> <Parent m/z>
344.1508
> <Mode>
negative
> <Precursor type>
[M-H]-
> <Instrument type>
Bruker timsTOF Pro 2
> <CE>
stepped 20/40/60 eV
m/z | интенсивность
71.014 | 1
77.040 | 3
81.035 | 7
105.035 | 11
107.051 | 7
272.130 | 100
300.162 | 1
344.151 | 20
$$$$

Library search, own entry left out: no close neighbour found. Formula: C19H23NO5. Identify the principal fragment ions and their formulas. 272.130 C16H18NO3-; 107.051 C7H7O-; 105.035 C7H5O-; 81.035 C5H5O-; 77.040 C6H5-. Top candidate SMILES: O1CCN(Cc2ccc(OC(C)C(=O)O)cc2)C(c2ccc(C)o2)C1.
